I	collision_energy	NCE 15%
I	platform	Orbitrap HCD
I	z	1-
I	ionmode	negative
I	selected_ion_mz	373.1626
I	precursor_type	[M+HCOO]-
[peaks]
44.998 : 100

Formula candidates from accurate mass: C16H20N6O2 (-1.1 ppm), C18H23F3O2 (-1.9 ppm), C8H22ClFN10O (-2.0 ppm), C13H29O7P (-2.1 ppm), C10H26Cl2N8 (-4.1 ppm); 21 CHNOPSFCl formulas within 5 ppm. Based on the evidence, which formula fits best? C16H20N6O2. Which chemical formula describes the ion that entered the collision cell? C17H21N6O4-. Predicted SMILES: CCNC(=O)N1CCN(C(=O)c2cccc(-n3ccnn3)c2)CC1.
